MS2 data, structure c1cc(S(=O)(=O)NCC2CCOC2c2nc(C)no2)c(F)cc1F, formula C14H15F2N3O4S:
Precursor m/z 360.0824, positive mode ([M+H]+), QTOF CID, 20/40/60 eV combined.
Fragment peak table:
<peak mz="176.982" i="100"/> C6H3F2O2S+
<peak mz="206.009" i="56"/> C7H6F2NO2S+
<peak mz="360.083" i="55"/> C14H16F2N3O4S+
<peak mz="129.015" i="35"/>
<peak mz="113.020" i="34"/> C6H3F2+
<peak mz="83.050" i="16"/> C5H7O+
<peak mz="276.051" i="10"/> C11H12F2NO3S+
<peak mz="167.082" i="8"/> C8H11N2O2+
<peak mz="71.049" i="7"/> C4H7O+
<peak mz="141.027" i="6"/>
<peak mz="304.045" i="6"/>
<peak mz="101.020" i="5"/>
<peak mz="178.978" i="5"/>
<peak mz="155.082" i="4"/> C7H11N2O2+
<peak mz="69.045" i="3"/> C3H5N2+
<peak mz="208.003" i="2"/>
